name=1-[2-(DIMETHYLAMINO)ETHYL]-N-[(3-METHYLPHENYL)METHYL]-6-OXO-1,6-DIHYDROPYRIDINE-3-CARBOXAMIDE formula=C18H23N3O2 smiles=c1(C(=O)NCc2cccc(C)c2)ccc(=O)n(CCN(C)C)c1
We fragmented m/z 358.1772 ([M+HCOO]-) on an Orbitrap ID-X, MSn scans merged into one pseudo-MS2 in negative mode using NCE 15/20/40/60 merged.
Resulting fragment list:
mz,intensity,formula
41.998,3,CNO-
44.998,100,
92.050,10,C6H6N-
94.029,38,C5H4NO-
120.045,19,C7H6NO-
165.103,3,C9H13N2O-
198.092,6,
241.097,6,C14H13N2O2-
312.170,49,C18H22N3O2-
